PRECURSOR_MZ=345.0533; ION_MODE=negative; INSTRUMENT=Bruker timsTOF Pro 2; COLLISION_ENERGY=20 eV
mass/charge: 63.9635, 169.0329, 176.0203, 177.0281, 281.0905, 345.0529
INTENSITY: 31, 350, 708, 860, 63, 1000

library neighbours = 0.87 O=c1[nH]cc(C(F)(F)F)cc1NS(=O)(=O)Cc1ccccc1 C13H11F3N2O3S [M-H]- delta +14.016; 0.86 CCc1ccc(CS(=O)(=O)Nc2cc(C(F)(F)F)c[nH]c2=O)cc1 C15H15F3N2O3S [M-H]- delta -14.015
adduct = [M-H]-
neutral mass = 346.0599
formula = C14H13F3N2O3S
smiles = c1ccc(C)cc1CS(=O)(=O)Nc1cc(C(F)(F)F)c[nH]c1=O
